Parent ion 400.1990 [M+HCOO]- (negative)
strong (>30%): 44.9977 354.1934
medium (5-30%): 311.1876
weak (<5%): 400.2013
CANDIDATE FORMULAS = C19H25N5O2 (-0.1 ppm), C14H26ClN9 (+2.3 ppm), C16H31F2NO3S (+4.3 ppm); 16 CHNOPSFCl formulas within 5 ppm
FORMULA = C19H25N5O2
SMILES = CC(C)(C)c1nn(-c2ccccc2)cc1C(=O)NC1CCN(C(N)=O)C1
INSTRUMENT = Orbitrap ID-X
COLLISION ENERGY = NCE 15
